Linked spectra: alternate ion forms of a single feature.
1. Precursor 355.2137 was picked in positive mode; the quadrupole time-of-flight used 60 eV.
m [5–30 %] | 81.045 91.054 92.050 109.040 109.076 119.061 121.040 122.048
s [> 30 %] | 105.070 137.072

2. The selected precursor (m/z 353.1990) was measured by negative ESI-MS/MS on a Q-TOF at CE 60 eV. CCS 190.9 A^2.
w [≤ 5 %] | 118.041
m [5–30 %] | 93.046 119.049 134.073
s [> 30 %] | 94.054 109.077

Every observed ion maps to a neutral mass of 354.2064 from 355.2137 as [M+H]+, 354.2063 from 353.1990 as [M-H]-.
- Empirical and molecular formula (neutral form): C20H26N4O2
- Which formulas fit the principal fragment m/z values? from the [M+H]+ precursor, 137.072 C7H9N2O+, 122.048 C6H6N2O+, 119.061 C7H7N2+, 109.040 C5H5N2O+, 105.070 C8H9+
- Molecular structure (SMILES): CC(C)c1[nH]ncc1C(=O)NC1CCN(C(=O)CCc2ccccc2)C1
